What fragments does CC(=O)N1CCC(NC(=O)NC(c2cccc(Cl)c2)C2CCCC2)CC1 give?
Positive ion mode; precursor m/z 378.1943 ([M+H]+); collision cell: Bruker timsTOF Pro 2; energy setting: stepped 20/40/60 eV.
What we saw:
81.0702 ... 114 <C6H9+>
84.0809 ... 494 <C5H10N+>
125.0155 ... 1000 <C7H6Cl+>
126.0916 ... 363 <C7H12NO+>
127.0872 ... 322 <C6H11N2O+>
143.1182 ... 382 <C7H15N2O+>
151.0312 ... 90 <C9H8Cl+>
169.0975 ... 773 <C8H13N2O2+>
186.1240 ... 609 <C8H16N3O2+>
193.0782 ... 381 <C12H14Cl+>
CCS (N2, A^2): 189.1
